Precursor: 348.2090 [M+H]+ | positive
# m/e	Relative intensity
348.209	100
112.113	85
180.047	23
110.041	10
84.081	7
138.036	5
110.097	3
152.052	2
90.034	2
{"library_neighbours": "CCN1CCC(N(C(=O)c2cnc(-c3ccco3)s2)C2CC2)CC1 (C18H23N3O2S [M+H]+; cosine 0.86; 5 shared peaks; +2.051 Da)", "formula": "C19H26FN3O2", "rdbe": "8", "groups": "amide; tertiary amine; benzene ring; piperidine; aryl fluoride", "smiles": "CCN1CCC(N(C(=O)c2ccc(F)c(NC(C)=O)c2)C2CC2)CC1", "instrument": "Bruker timsTOF Pro 2", "collision_energy": "20/40/60 eV combined", "ccs": "185.1"}
